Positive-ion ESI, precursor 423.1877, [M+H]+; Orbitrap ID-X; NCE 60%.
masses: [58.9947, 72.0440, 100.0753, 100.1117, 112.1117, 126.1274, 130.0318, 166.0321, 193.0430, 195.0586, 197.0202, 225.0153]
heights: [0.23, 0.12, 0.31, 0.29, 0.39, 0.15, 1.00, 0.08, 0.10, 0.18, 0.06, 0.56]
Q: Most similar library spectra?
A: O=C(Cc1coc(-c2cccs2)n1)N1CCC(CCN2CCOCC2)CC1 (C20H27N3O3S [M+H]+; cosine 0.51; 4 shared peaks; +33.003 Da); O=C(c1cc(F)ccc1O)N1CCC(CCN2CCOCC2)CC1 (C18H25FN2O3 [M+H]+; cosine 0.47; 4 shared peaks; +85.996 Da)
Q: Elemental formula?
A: C20H30N4O2S2
Q: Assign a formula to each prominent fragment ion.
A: 225.0153 C9H9N2OS2+, 130.0318 C5H8NOS+, 112.1117 C7H14N+
Q: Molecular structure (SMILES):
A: c1(=O)[nH]c(CSC(C)C(=O)NCCN2CCCC(C)C2)nc2sc(C)c(C)c12
